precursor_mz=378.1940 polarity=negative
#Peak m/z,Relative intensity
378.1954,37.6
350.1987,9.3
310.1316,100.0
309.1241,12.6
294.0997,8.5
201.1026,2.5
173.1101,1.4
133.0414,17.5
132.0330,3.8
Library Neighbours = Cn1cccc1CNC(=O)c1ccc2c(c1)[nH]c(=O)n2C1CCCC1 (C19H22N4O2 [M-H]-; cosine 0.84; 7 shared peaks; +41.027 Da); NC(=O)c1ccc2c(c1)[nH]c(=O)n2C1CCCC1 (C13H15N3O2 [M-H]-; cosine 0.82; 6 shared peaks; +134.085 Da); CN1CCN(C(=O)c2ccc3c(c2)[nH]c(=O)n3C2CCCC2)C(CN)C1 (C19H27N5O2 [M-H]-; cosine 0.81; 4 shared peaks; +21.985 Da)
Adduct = [M-H]-
Candidate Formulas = C13H27ClFN9O (+0.4 ppm), C21H25N5O2 (+1.2 ppm), C10H28ClF2N9O2 (-2.6 ppm), C13H29F4N5OS (-4.3 ppm); 43 CHNOPSFCl formulas within 10 ppm
Formula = C21H25N5O2
Fragments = 350.1987 C20H24N5O-; 310.1316 C16H16N5O2-; 309.1241 C16H15N5O2-; 294.0997 C15H12N5O2-; 133.0414 C7H5N2O-
Smiles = CN(C)c1cc(CNC(=O)c2ccc3c(c2)[nH]c(=O)n3C2CCCC2)ccn1
Instrument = Bruker timsTOF Pro 2
Collision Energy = 40 eV
Ccs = 206.3
